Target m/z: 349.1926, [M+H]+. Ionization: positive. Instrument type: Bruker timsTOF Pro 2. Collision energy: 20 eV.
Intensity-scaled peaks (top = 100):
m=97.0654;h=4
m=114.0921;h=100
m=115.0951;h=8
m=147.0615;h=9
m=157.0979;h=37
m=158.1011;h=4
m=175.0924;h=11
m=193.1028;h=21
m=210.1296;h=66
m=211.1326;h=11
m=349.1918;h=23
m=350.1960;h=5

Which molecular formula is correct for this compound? C19H25FN2O3
Structure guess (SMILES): O=C(NC1CC2CCC1O2)NC1(Cc2ccc(F)cc2)CCOCC1
